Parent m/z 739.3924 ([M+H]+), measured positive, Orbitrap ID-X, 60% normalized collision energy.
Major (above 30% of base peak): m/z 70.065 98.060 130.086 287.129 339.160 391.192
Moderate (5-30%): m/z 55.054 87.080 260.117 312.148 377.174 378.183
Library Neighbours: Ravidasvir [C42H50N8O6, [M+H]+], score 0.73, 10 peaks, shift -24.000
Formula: C40H50N8O6
Diagnostic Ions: 70.065 = pyrrolinium (proline/pyrrolidine immonium)
Smiles: COC(=O)NC(C(=O)N1CCCC1c1ncc(-c2ccc(-c3ccc(-c4cnc(C5CCCN5C(=O)C(NC(=O)OC)C(C)C)[nH]4)cc3)cc2)[nH]1)C(C)C
Name: Daclatasvir
